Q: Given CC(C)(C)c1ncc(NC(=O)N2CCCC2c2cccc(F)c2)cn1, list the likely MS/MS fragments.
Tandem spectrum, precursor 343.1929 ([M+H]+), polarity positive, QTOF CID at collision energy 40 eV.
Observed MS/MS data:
137.0714;2, 149.0766;7, 163.0744;10, 178.0983;100
Collision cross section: 187.0
